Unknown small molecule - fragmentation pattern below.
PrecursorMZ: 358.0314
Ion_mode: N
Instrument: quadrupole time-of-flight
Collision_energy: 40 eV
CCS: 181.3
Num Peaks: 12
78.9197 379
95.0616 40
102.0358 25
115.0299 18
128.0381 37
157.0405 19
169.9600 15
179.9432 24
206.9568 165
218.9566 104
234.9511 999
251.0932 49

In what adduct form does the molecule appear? [M-H]-
Composition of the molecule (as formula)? C15H14BrN5O
Structure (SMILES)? Cc1cc(C(=O)Nc2cnn(-c3ccccc3Br)c2)n(C)n1
